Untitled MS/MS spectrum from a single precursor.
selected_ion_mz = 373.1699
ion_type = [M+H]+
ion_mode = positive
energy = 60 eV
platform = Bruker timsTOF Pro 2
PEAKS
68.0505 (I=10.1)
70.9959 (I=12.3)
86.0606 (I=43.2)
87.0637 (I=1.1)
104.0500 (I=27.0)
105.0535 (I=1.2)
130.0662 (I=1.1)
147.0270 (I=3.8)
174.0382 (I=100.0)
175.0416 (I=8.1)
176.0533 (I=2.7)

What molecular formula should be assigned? C19H24N4O2S. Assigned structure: O=C(C1CC(O)CN1)N1CCN(Cc2csc(-c3ccccc3)n2)CC1.
